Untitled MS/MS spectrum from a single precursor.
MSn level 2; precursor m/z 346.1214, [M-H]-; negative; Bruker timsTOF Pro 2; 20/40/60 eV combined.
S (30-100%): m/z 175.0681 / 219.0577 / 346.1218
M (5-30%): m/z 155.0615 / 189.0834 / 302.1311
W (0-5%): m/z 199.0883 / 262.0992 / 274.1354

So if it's [M-H]-, the molecule itself is 346.1214 + 1.0073 = 347.1287 Da.
74 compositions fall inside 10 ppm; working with C17H18FN3O4 (+1.6 ppm; RDBE 10).
Assigned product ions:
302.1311 C16H17FN3O2-, loss of carbon dioxide (CO2)
262.0992 C13H13FN3O2-, loss of C4H4O2
175.0681 C10H8FN2-, loss of C7H9NO4
155.0615 C10H7N2-, loss of C7H10FNO4
Give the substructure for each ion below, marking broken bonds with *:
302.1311 *CC1CN(C(=O)c2cc(F)cc3nc(C)c(C)nc23)CCO1
262.0992 *OCCN(*)C(=O)c1cc(F)cc2nc(C)c(C)nc12
175.0681 *c1cc(F)cc2nc(C)c(C)nc12
155.0615 *c1cc(*)c2nc(C)c(C)nc2c1
What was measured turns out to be Cc1nc2cc(F)cc(C(=O)N3CCOC(CC(=O)O)C3)c2nc1C, i.e. C17H18FN3O4.
